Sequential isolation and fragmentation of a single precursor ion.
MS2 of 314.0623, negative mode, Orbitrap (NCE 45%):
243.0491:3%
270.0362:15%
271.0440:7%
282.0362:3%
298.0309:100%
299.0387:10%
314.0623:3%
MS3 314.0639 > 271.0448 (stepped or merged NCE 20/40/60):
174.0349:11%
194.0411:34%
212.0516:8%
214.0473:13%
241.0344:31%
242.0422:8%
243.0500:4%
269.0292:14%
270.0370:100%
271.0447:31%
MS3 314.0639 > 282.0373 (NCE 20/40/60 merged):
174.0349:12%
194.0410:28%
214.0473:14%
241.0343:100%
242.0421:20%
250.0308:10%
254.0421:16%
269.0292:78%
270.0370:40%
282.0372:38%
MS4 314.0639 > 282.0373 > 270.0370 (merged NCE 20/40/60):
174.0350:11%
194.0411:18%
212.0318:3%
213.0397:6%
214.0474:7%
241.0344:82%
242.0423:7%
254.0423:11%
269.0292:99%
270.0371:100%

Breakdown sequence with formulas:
C17H10F2NO3- -(C2H3O)-> C15H7F2NO2-
C17H10F2NO3- -(CH4O)-> C16H6F2NO2- -(C)-> C15H6F2NO2-
Question: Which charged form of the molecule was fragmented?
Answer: [M-H]-
Question: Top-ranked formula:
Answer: C17H11F2NO3
Question: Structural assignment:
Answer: COc1ccc(C(=O)c2c[nH]c3cc(F)c(F)cc3c2=O)cc1
